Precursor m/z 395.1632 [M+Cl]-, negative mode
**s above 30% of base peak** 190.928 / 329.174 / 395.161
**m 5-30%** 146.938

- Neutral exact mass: 360.1937
- Possible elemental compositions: C21H28O5 (+0.3 ppm), C16H31F3O3S (-2.2 ppm), C15H29N4O4P (+3.2 ppm), C14H25FN6O4 (+4.6 ppm), C11H29FN6O4S (-4.7 ppm); 25 CHNOPSFCl formulas within 5 ppm
- So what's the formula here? C21H28O5
- Predicted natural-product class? Terpenoids / Steroids / Pregnane steroids
- Proposed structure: C1CC2=CC(=O)CCC2(C)C2C(=O)CC3(C)C(CCC3(O)C(=O)CO)C12
- Substance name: cortisone
- Genus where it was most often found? Homo
- MS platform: Orbitrap ID-X
- Collision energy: NCE 20
